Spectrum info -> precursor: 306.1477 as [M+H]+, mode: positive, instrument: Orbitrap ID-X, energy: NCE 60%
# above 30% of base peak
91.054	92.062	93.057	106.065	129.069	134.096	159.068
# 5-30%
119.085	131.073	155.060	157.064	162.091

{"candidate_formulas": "C15H19F4NO (+0.5 ppm), C9H21F2N3O6 (+1.9 ppm), C12H20F5NO2 (-3.3 ppm), C20H19NO2 (-3.8 ppm), C18H18F3N (+4.2 ppm); 14 CHNOPSFCl formulas within 5 ppm", "formula": "C20H19NO2", "smiles": "CCN(C(=O)COc1ccc2ccccc2c1)c1ccccc1"}
